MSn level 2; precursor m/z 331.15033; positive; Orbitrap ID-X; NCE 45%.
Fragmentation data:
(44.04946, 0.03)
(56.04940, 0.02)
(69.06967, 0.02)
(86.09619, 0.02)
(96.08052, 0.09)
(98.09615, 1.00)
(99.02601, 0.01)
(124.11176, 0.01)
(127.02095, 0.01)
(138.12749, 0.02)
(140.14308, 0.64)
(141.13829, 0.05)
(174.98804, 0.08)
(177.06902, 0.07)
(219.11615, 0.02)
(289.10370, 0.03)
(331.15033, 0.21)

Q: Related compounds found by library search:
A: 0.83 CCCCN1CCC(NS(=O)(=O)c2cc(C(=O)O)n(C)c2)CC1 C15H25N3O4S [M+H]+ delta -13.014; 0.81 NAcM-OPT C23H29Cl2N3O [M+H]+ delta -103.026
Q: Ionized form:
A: [M+H]+
Q: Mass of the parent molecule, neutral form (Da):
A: 330.1436
Q: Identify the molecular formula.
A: C15H26N2O2S2
Q: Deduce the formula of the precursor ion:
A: C15H27N2O2S2+
Q: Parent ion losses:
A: C3H6 (propene) to 289.10370
Q: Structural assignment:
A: CCc1ccc(S(=O)(=O)NCC2CCN(C(C)C)CC2)s1
